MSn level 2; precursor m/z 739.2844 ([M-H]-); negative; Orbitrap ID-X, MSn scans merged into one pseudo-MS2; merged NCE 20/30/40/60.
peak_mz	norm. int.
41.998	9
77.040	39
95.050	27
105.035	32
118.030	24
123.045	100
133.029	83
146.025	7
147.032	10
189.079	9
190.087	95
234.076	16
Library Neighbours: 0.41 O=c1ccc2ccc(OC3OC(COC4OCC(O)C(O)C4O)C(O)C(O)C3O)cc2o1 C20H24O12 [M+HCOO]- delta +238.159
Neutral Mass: 740.2914
Formula: C37H48N4O8S2
Smiles: CCCCC1(CCCC)CN(c2ccccc2)c2cc(SC)c(OCC(=O)NC(C(=O)NC(CC)C(=O)O)c3ccc(O)cc3)cc2S(=O)(=O)N1
Name: Odevixibat
